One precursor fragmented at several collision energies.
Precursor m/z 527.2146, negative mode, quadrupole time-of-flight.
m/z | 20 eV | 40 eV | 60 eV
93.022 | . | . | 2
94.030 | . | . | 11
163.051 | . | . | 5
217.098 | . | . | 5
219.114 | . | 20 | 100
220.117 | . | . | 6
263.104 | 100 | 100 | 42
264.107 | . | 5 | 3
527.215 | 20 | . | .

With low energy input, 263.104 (C13H15N2O4-) is the prominent product ion; with high energy input, 219.114 (C12H15N2O2-) is.
Adduct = [2M-H]-
Formula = C13H16N2O4
Smiles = CC1CC(C(=O)O)CCN1C(=O)c1cncc(O)c1
